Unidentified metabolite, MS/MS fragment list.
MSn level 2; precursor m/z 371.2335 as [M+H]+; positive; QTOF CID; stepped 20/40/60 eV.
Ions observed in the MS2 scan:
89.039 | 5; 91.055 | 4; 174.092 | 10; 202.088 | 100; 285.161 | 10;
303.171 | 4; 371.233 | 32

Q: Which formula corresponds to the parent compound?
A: C22H30N2O3
Q: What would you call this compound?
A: 1-({4-[4-(cyclopentyloxy)piperidine-1-carbonyl]phenyl}methyl)pyrrolidin-2-one
Q: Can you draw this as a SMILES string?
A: C1CCCC1OC1CCN(C(=O)c2ccc(CN3CCCC3=O)cc2)CC1
